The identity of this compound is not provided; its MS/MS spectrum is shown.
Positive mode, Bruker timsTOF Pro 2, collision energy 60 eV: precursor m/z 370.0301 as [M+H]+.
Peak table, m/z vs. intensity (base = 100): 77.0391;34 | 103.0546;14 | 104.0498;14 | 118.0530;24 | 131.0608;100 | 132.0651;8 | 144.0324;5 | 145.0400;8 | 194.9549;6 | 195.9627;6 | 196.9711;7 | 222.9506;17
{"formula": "C16H12BrN5O", "smiles": "O=C(NCc1ccc2c[nH]nc2c1)c1c[nH]c2ncc(Br)cc12", "name": "5-bromo-N-[(2H-indazol-6-yl)methyl]-1H-pyrrolo[2,3-b]pyridine-3-carboxamide"}
